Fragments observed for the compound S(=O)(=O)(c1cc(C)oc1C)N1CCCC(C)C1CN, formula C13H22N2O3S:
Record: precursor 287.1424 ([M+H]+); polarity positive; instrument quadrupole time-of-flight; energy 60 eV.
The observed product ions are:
65.0389 14 C5H5+
67.0544 29 C5H7+
70.0656 31 C4H8N+
82.0655 24 C5H8N+
95.0502 19 C6H7O+
96.0817 25 C6H10N+
98.0974 100 C6H12N+
111.0448 48
